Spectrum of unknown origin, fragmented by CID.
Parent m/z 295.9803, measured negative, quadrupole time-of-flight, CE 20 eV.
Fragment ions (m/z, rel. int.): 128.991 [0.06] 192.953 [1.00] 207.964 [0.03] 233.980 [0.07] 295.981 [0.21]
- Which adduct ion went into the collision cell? [M-H]-
- Proposed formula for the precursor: C9H8ClFNO5S-
- For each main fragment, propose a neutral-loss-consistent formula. 233.980 C8H6ClFNO2S-; 207.964 C6H4ClFNO2S-; 192.953 C6H3ClFO2S-; 128.991 C6H3ClF-
- How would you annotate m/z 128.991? C6H3ClF-
- What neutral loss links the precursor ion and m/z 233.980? CH2O3
- Chemical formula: C9H9ClFNO5S
- Anyone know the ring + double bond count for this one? 5
- Propose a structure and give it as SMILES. C(CO)(NS(=O)(=O)c1ccc(F)c(Cl)c1)C(=O)O
- Name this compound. (2R)-2-(3-chloro-4-fluorobenzenesulfonamido)-3-hydroxypropanoic acid
